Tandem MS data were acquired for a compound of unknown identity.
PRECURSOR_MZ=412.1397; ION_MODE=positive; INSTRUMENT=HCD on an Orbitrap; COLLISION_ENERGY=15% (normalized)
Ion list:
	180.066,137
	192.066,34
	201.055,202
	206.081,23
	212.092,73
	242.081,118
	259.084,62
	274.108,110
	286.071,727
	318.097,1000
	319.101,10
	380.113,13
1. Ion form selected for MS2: [M+H]+
2. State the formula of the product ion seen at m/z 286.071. C15H12NO5+
3. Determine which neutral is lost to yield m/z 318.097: C6H6O
4. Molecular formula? C22H21NO7
5. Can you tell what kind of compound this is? Benzenoids > Benzene and substituted derivatives > Anilides
6. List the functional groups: ester, amide, methoxy, benzene ring, furan
7. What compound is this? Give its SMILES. c1cccc(OCc2occc2C(=O)Nc2cc(OC)c(OC)cc2C(=O)OC)c1
